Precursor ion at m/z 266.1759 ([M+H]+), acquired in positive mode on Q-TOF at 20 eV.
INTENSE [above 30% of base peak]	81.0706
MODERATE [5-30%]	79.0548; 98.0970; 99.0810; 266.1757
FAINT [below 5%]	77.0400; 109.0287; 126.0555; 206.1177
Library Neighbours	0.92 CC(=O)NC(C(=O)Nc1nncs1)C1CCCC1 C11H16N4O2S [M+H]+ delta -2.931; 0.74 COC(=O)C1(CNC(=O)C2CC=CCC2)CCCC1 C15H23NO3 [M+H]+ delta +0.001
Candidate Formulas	C12H24FNO4 (-1.2 ppm), C15H23NO3 (+3.1 ppm), C9H24N5O2P (+7.0 ppm); 9 CHNOPSFCl formulas within 10 ppm
Formula	C15H23NO3
Smiles	CC(C)OC1CC(NC(=O)Cc2ccoc2)C1(C)C
Name	N-[2,2-dimethyl-3-(propan-2-yloxy)cyclobutyl]-2-(furan-3-yl)acetamide
